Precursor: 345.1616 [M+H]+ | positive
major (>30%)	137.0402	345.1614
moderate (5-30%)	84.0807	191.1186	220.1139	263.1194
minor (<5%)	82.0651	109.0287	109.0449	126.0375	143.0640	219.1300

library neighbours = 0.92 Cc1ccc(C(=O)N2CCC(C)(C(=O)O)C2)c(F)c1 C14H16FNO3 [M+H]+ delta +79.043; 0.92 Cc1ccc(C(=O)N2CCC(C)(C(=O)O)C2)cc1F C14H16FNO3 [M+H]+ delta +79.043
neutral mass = 344.1536
formula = C19H21FN2O3
fragments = 220.1139 C13H15FNO+; 137.0402 C8H6FO+; 84.0807 C5H10N+
rdbe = 10
smiles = Cc1ccc(C(=O)NC2CCN(C(=O)c3ccc(F)c(C)c3)CC2)o1
instrument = Bruker timsTOF Pro 2
collision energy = 20 eV
ccs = 185.3
